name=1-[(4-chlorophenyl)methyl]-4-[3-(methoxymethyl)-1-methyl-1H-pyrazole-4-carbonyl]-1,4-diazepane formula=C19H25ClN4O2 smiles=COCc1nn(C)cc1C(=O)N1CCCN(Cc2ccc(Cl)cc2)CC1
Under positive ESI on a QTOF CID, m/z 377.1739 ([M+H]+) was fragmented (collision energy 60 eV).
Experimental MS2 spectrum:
DOMINANT (above 30% of base peak) at m/z 123.056 [C6H7N2O+].
INTERMEDIATE (5-30%) at m/z 125.015 [C7H6Cl+] 153.067 [C7H9N2O2+].
CCS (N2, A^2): 186.1
